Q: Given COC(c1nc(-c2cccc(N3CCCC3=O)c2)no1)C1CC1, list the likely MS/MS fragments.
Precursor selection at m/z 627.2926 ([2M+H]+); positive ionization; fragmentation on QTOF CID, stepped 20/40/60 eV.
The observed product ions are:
* [81.0346, 20]
* [85.0648, 24] (C5H9O+)
* [214.0982, 10] (C12H12N3O+)
* [228.0770, 16] (C12H10N3O2+)
* [264.1140, 6] (C16H14N3O+)
* [282.1225, 75] (C16H16N3O2+)
* [314.1493, 100] (C17H20N3O3+)
CCS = 242.1
